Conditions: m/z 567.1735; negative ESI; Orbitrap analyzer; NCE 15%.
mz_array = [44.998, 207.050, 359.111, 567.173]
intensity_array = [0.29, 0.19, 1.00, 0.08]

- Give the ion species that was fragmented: [M+HCOO]-
- So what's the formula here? C25H30O12
- Structure, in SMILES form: COC(=O)c1c(C)cc(OC(=O)c2c(C)cc(OC)cc2OC)cc1OC1OC(CO)C(O)C(O)C1O
